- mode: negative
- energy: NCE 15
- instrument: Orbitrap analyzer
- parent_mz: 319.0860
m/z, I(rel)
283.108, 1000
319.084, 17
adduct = [M+Cl]-
formula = C16H16N2O3
smiles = c1(CCNC(=O)c2cccc(C(=O)NO)c2)ccccc1
